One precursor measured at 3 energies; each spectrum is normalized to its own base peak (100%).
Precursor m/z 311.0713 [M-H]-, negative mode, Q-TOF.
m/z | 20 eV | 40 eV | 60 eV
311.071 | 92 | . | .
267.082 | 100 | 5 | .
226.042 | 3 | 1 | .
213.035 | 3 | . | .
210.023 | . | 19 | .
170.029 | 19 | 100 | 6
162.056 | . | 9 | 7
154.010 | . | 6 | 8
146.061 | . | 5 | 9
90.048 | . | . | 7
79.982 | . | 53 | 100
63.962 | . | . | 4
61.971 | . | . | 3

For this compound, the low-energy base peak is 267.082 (C12H15N2O3S-) and the high-energy base peak is 79.982 (H2NO2S-).
Exercise: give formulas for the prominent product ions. 267.082 C12H15N2O3S-, 210.023 C9H8NO3S-, 170.029 C7H8NO2S-, 79.982 H2NO2S-. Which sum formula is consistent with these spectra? C13H16N2O5S. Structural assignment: Cc1cc(C(=O)N2CCC(C(=O)O)C2)ccc1S(N)(=O)=O.
